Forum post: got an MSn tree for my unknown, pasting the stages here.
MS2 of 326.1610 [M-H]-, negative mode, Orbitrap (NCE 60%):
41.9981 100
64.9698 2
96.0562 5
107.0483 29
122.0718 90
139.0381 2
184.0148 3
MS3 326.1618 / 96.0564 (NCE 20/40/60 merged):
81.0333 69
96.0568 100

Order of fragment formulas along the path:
C17H20N5O2-, minus C13H14N2O2 gives C4H6N3-
FORMULA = C17H21N5O2
SMILES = CCc1nc(C(C)NC(=O)c2ccc3c(c2)CCN3C(C)=O)n[nH]1
